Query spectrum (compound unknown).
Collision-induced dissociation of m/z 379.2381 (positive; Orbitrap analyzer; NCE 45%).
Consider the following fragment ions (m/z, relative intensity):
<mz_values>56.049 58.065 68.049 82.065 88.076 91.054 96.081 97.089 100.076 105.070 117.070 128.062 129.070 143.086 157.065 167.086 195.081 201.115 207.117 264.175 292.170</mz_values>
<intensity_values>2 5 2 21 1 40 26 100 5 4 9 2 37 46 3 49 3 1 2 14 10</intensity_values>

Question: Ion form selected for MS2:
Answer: [M+H]+
Question: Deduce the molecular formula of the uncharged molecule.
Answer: C24H30N2O2
Question: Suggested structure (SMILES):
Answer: CCN1CC(CCN2CCOCC2)C(c2ccccc2)(c2ccccc2)C1=O
Question: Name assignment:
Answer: doxapram
